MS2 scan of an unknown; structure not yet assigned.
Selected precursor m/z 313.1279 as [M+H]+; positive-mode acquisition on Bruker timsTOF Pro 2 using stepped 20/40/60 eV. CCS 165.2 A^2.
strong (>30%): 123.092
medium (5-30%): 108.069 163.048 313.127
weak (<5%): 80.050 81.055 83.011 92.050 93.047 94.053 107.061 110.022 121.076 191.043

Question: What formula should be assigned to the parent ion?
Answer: C14H16F3N4O+
Question: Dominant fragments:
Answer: 191.043 C7H6F3N2O+; 163.048 C6H6F3N2+; 123.092 C7H11N2+; 108.069 C6H8N2+; 92.050 C6H6N+
Question: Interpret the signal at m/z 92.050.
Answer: C6H6N+
Question: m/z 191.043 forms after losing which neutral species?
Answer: C7H10N2
Question: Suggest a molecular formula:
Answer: C14H15F3N4O
Question: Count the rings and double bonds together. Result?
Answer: 8
Question: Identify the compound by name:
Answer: N-methyl-N-(5-methylpyridin-2-yl)-2-[1-(2,2,2-trifluoroethyl)-1H-pyrazol-3-yl]acetamide
Question: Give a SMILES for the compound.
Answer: n1c(CC(=O)N(C)c2ccc(C)cn2)ccn1CC(F)(F)F
